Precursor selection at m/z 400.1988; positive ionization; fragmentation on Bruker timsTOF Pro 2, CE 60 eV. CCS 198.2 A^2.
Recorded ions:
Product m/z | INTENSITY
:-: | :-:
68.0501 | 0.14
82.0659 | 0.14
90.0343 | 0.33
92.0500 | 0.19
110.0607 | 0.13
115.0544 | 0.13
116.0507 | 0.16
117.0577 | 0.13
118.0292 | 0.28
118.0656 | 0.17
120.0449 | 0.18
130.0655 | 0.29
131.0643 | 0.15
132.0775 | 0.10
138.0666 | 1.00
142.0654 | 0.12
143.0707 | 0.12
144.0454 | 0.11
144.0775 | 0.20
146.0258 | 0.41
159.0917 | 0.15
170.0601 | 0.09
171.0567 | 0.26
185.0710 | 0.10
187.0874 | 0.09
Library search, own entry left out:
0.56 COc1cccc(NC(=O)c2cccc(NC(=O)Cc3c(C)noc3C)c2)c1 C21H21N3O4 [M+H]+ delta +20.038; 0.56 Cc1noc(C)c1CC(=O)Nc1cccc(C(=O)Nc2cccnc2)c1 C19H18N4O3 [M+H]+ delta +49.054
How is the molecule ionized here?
[M+H]+
Molecular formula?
C20H25N5O4
Composition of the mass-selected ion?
C20H26N5O4+
RDBE:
11
Identify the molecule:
methyl 1-{3-[3-(1-methyl-1H-1,2,3-triazol-4-yl)propanamido]benzoyl}piperidine-2-carboxylate
Inferred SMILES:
C(=O)(OC)C1CCCCN1C(=O)c1cccc(NC(=O)CCc2cn(C)nn2)c1
